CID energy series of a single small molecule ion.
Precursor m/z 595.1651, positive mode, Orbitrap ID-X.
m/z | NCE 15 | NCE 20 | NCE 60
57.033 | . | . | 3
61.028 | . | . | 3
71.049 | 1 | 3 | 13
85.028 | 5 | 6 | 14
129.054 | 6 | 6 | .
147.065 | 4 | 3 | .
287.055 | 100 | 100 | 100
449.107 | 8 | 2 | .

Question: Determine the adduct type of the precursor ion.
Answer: [M+H]+
Question: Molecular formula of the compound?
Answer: C27H30O15
Question: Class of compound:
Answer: Flavonoid glycosides
Question: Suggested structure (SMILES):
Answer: CC1OC(OCC2OC(Oc3c(-c4ccc(O)cc4)oc4cc(O)cc(O)c4c3=O)C(O)C(O)C2O)C(O)C(O)C1O
Question: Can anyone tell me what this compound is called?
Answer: Kaempferol 3-robinobioside
